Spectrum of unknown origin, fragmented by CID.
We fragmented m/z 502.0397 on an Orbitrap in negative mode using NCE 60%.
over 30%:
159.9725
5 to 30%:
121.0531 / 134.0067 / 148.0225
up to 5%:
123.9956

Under [M+HCOO]-, neutral M equals 502.0397 - 44.9982 = 457.0415 Da.
Of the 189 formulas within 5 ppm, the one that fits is C22H17Cl2N3O2S (-0.8 ppm, RDBE 15).
Subformula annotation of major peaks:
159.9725 C6H4Cl2N-, loss of C17H14N2O4S
148.0225 C8H6NS-, loss of C15H12Cl2N2O4
134.0067 C7H4NS-, loss of C16H14Cl2N2O4
123.9956 C6H3ClN-, loss of C17H15ClN2O4S
Here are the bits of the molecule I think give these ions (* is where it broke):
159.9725 *Nc1ccc(Cl)c(Cl)c1
148.0225 *Cc1nc2ccccc2s1
134.0067 *c1nc2ccccc2s1
The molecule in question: diflapolin (C22H17Cl2N3O2S), SMILES Cc1cc(OCc2nc3ccccc3s2)ccc1NC(=O)Nc1ccc(Cl)c(Cl)c1.
